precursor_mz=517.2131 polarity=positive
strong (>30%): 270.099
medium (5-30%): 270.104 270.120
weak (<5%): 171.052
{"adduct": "[2M+Na]+", "formula": "C13H14FN3O", "smiles": "Cc1n[nH]c(NC(=O)Cc2cccc(F)c2)c1C", "instrument": "Bruker timsTOF Pro 2", "collision_energy": "40 eV", "ccs": "231.3"}
